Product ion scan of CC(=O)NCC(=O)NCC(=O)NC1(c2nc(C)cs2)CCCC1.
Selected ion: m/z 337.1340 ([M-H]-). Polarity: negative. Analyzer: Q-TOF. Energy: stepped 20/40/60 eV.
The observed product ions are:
{98.0075 602 = C4H4NS-, 139.0881 67 = C7H11N2O-, 196.1074 37 = C9H14N3O2-, 204.1148 21, 238.1015 246 = C11H16N3OS-, 238.1191 130 = C11H16N3O3-, 295.1231 255 = C13H19N4O2S-, 337.1338 999 = C15H21N4O3S-}
